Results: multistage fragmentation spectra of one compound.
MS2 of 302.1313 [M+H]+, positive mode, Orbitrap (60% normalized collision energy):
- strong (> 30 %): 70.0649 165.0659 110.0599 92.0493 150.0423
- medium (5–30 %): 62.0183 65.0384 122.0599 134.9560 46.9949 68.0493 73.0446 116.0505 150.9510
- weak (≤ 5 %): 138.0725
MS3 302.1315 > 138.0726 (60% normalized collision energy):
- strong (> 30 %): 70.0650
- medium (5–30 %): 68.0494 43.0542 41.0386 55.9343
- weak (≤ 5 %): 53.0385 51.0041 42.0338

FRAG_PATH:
C13H18F2N3O3+ -(C8H8N2O2)-> C5H10F2NO+
{"formula": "C13H17F2N3O3", "smiles": "COc1ccc(C)nc1NC(=O)N1CCC(OC(F)F)C1"}
